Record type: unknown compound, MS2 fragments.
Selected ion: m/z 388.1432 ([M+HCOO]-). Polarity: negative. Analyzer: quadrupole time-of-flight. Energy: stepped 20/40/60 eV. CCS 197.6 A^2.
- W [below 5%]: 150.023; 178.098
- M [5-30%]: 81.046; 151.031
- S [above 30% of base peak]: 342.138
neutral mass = 343.1445
fragments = 342.138 C17H17FN5O2-, 81.046 C4H5N2-
neutral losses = CH2O2 (formic acid from the adduct) to 342.138
formula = C17H18FN5O2
groups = amide; benzene ring; piperidine; pyrazole; aryl fluoride
smiles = Fc1cccc2oc(N3CCC(NC(=O)c4cnn(C)c4)CC3)nc12
